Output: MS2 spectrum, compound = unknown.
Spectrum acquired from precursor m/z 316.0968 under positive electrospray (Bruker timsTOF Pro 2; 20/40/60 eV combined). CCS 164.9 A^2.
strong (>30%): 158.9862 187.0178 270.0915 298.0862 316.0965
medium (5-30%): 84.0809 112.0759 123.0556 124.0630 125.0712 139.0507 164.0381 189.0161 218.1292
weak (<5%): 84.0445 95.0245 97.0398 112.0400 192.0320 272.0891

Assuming [M+H]+, what neutral mass results? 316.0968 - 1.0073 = 315.0895 Da.
How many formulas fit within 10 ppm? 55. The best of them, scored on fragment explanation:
C20H13NO3 -0.1 ppm, 61%
C11H23FNO2PS2 +1.1 ppm, 70%
C10H11F2N7O3 +1.2 ppm, 81%
C12H17N3O5S +2.0 ppm, 95%
m/z 158.9862 fits C4H3N2O3S+ from C12H17N3O5S but has no sub-formula in C10H11F2N7O3.
Fragment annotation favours C12H17N3O5S, with a +2.0 ppm error and RDBE of 6.
Key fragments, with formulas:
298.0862 C12H16N3O4S+, loss of water (H2O)
270.0915 C11H16N3O3S+, loss of formic acid (or H2O + CO) (CH2O2)
187.0178 C6H7N2O3S+, loss of C6H11NO2
158.9862 C4H3N2O3S+, loss of C8H15NO2
125.0712 C6H9N2O+, loss of C6H9NO4S
112.0759 C6H10NO+, loss of C6H8N2O4S
84.0809 C5H10N+, loss of C7H8N2O5S; tetrahydropyridinium (piperidine type)
Each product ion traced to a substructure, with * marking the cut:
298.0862 *C(=O)C1CCCN(S(=O)(=O)c2cnn3c2OCCC3)C1
270.0915 *C1CCCN(S(=O)(=O)c2cnn3c2OCCC3)C1
187.0178 *S(=O)(=O)c1cnn2c1OCCC2
125.0712 *c1cnn2c1OCCC2
Hence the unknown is O=C(O)C1CCCN(S(=O)(=O)c2cnn3c2OCCC3)C1, corresponding to C12H17N3O5S.
